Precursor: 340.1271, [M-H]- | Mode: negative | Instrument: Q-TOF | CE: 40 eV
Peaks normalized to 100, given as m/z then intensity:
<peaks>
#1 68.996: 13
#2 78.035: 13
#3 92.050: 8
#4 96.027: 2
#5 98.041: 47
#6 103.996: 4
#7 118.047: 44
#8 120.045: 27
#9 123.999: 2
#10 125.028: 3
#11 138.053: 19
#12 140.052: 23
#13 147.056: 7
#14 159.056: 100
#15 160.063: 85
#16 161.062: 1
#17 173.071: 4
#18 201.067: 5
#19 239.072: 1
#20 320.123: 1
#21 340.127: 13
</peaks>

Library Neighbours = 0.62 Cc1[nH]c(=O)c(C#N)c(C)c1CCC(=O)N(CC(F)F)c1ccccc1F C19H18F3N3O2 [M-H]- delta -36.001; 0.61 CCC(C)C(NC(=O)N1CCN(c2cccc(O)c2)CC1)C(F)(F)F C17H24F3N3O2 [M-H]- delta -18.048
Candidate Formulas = C16H18F3N3O2 (-2.2 ppm), C11H24N3O7P (-2.4 ppm), C19H20FN3S (-5.3 ppm), C12H20N7O3P (-6.3 ppm), C14H23F3NO3P (-7.0 ppm); 56 CHNOPSFCl formulas within 10 ppm
Formula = C16H18F3N3O2
Smiles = C=CCN(CC(F)(F)F)C(=O)CCc1c(C)[nH]c(=O)c(C#N)c1C
Name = 3-(5-cyano-2,4-dimethyl-6-oxo-1,6-dihydropyridin-3-yl)-N-(prop-2-en-1-yl)-N-(2,2,2-trifluoroethyl)propanamide
